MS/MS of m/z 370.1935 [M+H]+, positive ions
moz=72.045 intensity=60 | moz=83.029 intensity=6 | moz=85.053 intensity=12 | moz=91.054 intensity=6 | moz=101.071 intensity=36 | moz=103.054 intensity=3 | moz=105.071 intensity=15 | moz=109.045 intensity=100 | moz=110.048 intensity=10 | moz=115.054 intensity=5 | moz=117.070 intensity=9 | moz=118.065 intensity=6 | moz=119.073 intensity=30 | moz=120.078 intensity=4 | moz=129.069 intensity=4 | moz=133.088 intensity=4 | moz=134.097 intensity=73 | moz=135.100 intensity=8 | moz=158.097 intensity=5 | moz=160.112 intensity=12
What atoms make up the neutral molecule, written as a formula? C21H24FN3O2
For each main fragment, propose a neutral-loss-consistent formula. 134.097 C9H12N+; 119.073 C8H9N+; 109.045 C7H6F+; 101.071 C4H9N2O+; 72.045 C3H6NO+
Interpret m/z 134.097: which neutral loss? C12H13FN2O2
Notable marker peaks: 109.045 = fluorobenzyl, 91.054 = benzyl/tropylium
Please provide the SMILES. CN1CCN(C(=O)CNC(=O)Cc2cccc(F)c2)C(c2ccccc2)C1
MS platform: Bruker timsTOF Pro 2
Collision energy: 60 eV
CCS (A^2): 187.2
